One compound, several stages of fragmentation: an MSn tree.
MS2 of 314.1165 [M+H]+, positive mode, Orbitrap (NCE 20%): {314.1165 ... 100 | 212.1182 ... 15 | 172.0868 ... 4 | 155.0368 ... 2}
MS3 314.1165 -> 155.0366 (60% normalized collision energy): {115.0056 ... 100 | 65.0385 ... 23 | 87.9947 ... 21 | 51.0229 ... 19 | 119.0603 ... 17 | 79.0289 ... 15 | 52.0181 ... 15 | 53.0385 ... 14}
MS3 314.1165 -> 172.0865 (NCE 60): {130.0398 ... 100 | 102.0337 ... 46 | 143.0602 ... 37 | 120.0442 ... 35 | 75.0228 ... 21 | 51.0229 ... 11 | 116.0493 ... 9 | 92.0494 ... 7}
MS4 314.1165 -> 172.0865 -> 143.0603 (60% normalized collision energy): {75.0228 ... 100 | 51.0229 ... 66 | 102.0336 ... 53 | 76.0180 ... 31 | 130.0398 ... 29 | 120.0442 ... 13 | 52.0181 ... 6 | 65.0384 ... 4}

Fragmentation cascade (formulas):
C16H17ClN5+ -(C9H9N3)-> C7H8ClN2+
C16H17ClN5+ -(C6H7ClN2)-> C10H10N3+ -(CH3N)-> C9H7N2+
formula	C16H16ClN5
smiles	Cc1nc2ccccc2nc1N1CC(Cn2cc(Cl)cn2)C1
